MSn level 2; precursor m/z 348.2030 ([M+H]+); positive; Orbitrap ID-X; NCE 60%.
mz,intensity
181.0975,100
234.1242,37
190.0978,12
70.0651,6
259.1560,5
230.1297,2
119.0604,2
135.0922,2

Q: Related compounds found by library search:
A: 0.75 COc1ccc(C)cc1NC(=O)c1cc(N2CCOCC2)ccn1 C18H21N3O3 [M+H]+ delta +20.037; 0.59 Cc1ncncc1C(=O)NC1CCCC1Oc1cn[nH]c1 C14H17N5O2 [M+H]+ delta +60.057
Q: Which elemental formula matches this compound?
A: C17H25N5O3
Q: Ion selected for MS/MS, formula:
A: C17H26N5O3+
Q: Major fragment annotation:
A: 234.1242 C12H16N3O2+; 190.0978 C10H12N3O+; 70.0651 C4H8N+
Q: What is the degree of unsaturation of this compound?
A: 8
Q: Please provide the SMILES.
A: CCNC(=O)N1CCN(C(=O)c2cc(N3CCOCC3)ccn2)CC1
